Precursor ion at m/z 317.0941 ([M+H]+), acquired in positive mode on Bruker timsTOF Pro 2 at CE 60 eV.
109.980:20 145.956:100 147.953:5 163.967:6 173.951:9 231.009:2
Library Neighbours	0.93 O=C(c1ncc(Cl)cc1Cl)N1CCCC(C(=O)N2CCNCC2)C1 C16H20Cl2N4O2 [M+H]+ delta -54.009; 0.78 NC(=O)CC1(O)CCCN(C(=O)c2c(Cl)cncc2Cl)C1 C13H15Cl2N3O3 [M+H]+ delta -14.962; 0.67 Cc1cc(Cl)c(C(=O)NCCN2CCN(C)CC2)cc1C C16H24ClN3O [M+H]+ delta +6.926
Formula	C13H18Cl2N4O
Smiles	CN(CCN1CCNCC1)C(=O)c1ncc(Cl)cc1Cl
Name	3,5-dichloro-N-methyl-N-[2-(piperazin-1-yl)ethyl]pyridine-2-carboxamide
